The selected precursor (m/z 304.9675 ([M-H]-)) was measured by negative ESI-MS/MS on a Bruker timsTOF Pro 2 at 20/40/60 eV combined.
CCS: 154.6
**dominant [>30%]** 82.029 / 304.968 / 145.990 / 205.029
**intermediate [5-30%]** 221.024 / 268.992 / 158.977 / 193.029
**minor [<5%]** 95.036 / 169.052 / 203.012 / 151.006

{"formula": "C9H8Cl2N4O2S", "smiles": "O=S(=O)(Cc1c(Cl)cccc1Cl)Nc1nnc[nH]1"}
